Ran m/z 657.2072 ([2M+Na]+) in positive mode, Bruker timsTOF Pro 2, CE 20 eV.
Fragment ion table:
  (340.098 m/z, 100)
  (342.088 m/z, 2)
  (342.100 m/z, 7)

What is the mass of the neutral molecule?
317.1086
Which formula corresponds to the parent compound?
C17H19NO3S
What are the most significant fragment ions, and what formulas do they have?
340.098 C17H19NNaO3S+
